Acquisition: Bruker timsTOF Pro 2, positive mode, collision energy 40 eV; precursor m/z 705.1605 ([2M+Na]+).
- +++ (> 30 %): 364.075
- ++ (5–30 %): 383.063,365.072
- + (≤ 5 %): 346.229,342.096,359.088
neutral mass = 341.0846
formula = C14H16FN3O4S
